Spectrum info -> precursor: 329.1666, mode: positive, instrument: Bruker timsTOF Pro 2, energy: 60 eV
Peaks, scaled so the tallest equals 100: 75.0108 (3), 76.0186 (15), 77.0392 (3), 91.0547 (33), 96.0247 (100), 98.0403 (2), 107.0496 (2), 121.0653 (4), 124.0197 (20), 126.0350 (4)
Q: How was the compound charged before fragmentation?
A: [M+H]+
Q: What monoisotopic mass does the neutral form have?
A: 328.1587
Q: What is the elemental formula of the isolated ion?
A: C19H22FN2O2+
Q: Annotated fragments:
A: 126.0350 C6H5FNO+; 124.0197 C6H3FNO+; 121.0653 C8H9O+; 96.0247 C5H3FN+; 91.0547 C7H7+; 76.0186 C5H2N+
Q: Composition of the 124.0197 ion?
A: C6H3FNO+
Q: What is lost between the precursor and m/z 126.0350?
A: C13H17NO
Q: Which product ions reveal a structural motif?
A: 91.0547 = benzyl/tropylium
Q: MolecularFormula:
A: C19H21FN2O2
Q: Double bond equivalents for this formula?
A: 10
Q: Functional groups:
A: amide, methoxy, benzene ring, pyridine, piperidine, aryl fluoride
Q: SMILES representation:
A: COc1ccccc1CC1CCN(C(=O)c2cncc(F)c2)CC1
